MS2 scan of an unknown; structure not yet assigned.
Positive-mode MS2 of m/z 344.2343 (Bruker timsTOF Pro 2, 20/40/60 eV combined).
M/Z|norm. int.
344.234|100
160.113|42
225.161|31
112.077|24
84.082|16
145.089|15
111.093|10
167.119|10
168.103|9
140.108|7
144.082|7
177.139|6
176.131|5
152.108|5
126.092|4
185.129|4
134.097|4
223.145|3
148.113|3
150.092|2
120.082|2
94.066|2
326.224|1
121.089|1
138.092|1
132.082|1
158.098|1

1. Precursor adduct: [M+H]+
2. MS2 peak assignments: 225.161 C12H21N2O2+; 160.113 C11H14N+; 112.077 C6H10NO+
3. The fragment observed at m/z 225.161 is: C12H21N2O2+
4. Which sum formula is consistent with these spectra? C20H29N3O2
5. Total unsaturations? 8
6. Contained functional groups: amide, aniline nitrogen, benzene ring, piperidine
7. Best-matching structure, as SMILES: CCC(=O)N1CCCC(C(=O)N2Cc3ccccc3N(C)CC2C)C1
